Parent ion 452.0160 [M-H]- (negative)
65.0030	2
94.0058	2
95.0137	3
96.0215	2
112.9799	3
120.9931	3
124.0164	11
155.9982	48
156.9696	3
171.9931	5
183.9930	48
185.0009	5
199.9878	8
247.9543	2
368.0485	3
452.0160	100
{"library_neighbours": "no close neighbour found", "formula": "C20H14ClF2NO5S", "groups": "ester, phenol, methoxy, aniline nitrogen, sulfonamide, benzene ring, aryl fluoride", "smiles": "COC(=O)c1cc(Cl)c(O)c(S(=O)(=O)Nc2cc(-c3ccccc3)c(F)cc2F)c1", "instrument": "Orbitrap ID-X", "collision_energy": "stepped or merged NCE 20/45/60"}
